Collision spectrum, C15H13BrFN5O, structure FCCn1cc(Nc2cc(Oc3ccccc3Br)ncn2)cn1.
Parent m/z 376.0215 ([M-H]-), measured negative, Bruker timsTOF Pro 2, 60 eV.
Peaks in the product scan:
strong (>30%): 78.9180
medium (5-30%): 104.0387 105.0333 147.0445
